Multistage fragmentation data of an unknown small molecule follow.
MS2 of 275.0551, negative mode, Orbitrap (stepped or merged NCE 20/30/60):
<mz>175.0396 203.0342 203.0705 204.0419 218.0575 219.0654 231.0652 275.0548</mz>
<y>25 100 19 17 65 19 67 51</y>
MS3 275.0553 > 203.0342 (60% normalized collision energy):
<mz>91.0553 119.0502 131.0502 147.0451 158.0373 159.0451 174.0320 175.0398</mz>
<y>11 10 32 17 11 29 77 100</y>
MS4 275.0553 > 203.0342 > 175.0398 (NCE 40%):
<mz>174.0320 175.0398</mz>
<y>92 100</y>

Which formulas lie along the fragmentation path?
C14H11O6- -(C3H4O2)-> C11H7O4- -(CO)-> C10H7O3-
- Precursor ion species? [M-H]-
- Identify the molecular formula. C14H12O6
- Name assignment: Talaroflavone
- Structure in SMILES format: COc1cc(O)c2c(c1)C1(OC2=O)C(C)=CC(=O)C1O
- Which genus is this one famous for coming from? Alternaria
